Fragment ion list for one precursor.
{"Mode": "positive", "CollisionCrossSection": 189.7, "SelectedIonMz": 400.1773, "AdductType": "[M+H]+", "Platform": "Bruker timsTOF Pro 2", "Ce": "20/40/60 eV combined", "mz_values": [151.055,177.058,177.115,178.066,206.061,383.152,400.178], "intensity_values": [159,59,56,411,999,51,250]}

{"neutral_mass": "399.1695", "precursor_ion": "C23H22N5O2+", "fragments": "383.152 C23H19N4O2+, 206.061 C14H8NO+, 178.066 C13H8N+, 177.115 C9H13N4+, 177.058 C13H7N+, 151.055 C12H7+", "neutral_losses": "H3N (ammonia) to 383.152", "formula": "C23H21N5O2", "rdbe": "16", "groups": "amide, nitrile, benzene ring, piperidine, pyrazole", "smiles": "N#Cc1ccccc1-c1ccccc1C(=O)N1CCCC(c2n[nH]cc2C(N)=O)C1", "name": "3-(1-{2'-cyano-[1,1'-biphenyl]-2-carbonyl}piperidin-3-yl)-1H-pyrazole-4-carboxamide"}
